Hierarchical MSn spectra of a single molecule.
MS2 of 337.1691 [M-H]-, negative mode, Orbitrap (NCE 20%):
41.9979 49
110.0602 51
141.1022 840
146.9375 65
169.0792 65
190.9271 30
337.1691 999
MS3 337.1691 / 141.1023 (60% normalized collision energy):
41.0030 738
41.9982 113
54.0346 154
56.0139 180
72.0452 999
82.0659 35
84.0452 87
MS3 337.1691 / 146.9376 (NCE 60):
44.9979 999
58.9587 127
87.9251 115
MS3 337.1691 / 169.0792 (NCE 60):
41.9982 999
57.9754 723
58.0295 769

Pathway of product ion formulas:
C16H25N4O2S-, minus C9H12N2OS gives C7H13N2O-
C16H25N4O2S-, minus C8H12N2O2 gives C8H13N2S-
formula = C16H26N4O2S
smiles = CNC(=O)C1CCCN(C(=O)Nc2sc(C)nc2CC(C)C)C1
